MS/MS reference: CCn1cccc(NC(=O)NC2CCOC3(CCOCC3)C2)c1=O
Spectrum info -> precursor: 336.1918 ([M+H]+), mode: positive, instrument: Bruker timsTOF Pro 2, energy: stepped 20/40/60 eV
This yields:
Tall: 139.0871 [C7H11N2O+] 165.0664 [C8H9N2O2+]
Medium: 137.0348 [C6H5N2O2+] 111.0555 [C5H7N2O+] 93.0453 [C5H5N2+]
Short: 109.0395 [C5H5N2O+]
